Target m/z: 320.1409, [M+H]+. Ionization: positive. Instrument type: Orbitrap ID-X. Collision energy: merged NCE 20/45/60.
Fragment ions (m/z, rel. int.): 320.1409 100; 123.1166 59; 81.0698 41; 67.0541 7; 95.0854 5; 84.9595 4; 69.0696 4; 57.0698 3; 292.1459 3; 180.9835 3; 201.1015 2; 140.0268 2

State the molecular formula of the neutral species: C18H22ClNO2. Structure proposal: C12(C(=O)Nc3ccc(C)c(Cl)c3)CCC(C)(C(=O)C1)C2(C)C. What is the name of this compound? N-(3-chloro-4-methylphenyl)-4,7,7-trimethyl-3-oxobicyclo[2.2.1]heptane-1-carboxamide.
